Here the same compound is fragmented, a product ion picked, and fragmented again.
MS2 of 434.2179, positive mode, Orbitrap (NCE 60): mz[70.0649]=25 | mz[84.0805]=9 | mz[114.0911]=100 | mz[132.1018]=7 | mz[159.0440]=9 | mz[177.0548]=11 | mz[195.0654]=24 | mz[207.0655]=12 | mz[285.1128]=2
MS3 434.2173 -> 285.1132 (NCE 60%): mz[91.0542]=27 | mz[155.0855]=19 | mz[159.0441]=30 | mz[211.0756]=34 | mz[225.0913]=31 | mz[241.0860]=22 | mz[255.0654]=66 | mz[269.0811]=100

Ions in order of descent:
C23H32NO7+ -(C6H15NO3)-> C17H17O4+
Question: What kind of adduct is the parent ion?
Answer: [M+H]+
Question: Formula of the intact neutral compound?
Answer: C23H31NO7
Question: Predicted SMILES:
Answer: COc1c(C)c2c(c(O)c1CC=C(C)CCC(=O)OCCN1CCOCC1)C(=O)OC2
Question: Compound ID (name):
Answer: mycophenolate mofetil
